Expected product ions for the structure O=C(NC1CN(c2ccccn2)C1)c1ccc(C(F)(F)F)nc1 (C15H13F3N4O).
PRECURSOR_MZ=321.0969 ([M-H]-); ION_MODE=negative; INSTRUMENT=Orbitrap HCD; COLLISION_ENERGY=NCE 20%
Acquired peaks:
41.9980 = 8 "CNO-"
146.0215 = 23 "C6H3F3N-"
215.0427 = 71
291.0857 = 4 "C14H10F3N4-"
321.0957 = 100 "C15H12F3N4O-"
